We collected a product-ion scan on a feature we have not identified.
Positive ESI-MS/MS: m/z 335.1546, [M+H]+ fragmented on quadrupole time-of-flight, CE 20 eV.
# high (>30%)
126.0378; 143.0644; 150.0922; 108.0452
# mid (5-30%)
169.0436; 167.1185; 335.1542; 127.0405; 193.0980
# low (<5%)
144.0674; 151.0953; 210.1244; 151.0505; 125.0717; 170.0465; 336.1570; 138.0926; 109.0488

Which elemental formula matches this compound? C16H22N4O2S
Putative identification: 3-[1-(4-methyl-1,3-thiazol-2-yl)ethyl]-1-[(6-propoxypyridin-3-yl)methyl]urea
2D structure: CCCOc1ccc(CNC(=O)NC(C)c2nc(C)cs2)cn1
